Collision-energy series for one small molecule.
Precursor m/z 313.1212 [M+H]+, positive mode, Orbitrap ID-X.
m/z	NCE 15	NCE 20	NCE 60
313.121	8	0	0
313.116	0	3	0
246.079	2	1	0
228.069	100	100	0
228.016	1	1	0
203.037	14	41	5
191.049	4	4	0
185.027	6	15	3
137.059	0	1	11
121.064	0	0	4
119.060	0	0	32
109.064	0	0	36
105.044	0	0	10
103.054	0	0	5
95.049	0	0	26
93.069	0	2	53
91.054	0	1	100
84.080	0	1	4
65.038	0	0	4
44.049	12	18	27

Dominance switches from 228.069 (C10H14NO3S+) to 91.054 (C7H7+) across the collision energy range.
{"formula": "C14H20N2O4S", "smiles": "COc1ccc(C)cc1S(=O)(=O)N(C)CC(=O)NC1CC1"}
